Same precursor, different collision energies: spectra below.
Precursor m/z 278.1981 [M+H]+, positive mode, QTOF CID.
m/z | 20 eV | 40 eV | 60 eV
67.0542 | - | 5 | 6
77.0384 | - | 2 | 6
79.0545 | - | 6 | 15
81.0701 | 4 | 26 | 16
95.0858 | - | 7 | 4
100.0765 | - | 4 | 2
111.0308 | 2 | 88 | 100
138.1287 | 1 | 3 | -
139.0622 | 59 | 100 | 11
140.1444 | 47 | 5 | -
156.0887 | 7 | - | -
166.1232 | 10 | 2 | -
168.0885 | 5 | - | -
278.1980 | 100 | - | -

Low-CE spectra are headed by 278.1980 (C14H24N5O+); high-CE spectra are headed by 111.0308 (C3H3N4O+).
Label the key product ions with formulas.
140.1444 C9H18N+, 139.0622 C5H7N4O+, 111.0308 C3H3N4O+, 81.0701 C6H9+, 79.0545 C6H7+
Which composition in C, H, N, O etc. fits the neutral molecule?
C14H23N5O
Candidate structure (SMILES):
CCn1cc(NC(=O)N2CCC(C)C3(CCC3)C2)nn1
